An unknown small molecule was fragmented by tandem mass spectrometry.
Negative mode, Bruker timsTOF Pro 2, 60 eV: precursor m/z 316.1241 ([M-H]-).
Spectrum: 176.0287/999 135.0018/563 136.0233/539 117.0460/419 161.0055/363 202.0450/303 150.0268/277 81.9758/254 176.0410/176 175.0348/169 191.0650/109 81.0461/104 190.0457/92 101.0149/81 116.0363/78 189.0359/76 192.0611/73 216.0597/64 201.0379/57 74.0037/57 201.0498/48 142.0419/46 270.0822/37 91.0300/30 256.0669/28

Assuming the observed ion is [M-H]-, M is 316.1241 + 1.0073 = 317.1314 Da.
Neutral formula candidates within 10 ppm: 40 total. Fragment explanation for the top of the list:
C15H19N5OS +1.1 ppm, 97%
C12H20FN5O2S -2.5 ppm, 79%
C13H24N3O2PS -4.1 ppm, 88%
C12H17F2N5O3 +4.5 ppm, 85%
C15H19N5OS was retained as the molecular formula: +1.1 ppm, RDBE 9, best fragment agreement.
Interpreting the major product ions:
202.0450 C10H8N3S-, loss of C5H10N2O
191.0650 C10H11N2S-, loss of C5H7N3O
176.0410 C9H8N2S-, loss of C6H10N3O
176.0287 C8H6N3S-, loss of C7H12N2O
175.0348 C9H7N2S-, loss of C6H11N3O
150.0268 C7H6N2S-, loss of C8H12N3O
81.0461 C4H5N2-, loss of C11H13N3OS
For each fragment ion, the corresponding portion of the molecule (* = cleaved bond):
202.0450 *C(*)Nc1nc(C)nc2sc(CC)cc12
176.0410 *c1nc(C)nc2sc(CC)cc12
175.0348 *c1nc(C)nc2sc(CC)cc12
150.0268 *c1cc2c(*)nc(C)nc2s1
Record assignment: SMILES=CCc1cc2c(NC(CO)c3ccnn3C)nc(C)nc2s1; formula=C15H19N5OS
